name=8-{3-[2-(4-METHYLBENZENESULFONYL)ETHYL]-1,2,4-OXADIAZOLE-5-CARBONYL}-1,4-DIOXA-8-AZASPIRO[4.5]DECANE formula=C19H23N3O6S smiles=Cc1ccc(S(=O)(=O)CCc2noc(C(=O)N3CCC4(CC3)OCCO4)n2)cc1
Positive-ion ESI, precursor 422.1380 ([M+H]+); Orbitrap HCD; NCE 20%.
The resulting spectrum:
79.021   4; 83.049   100;
127.075   38; 138.071   6;
170.081   3; 192.082   8;
220.077   4; 296.070   31;
344.086   38; 378.112   16;
422.139   6
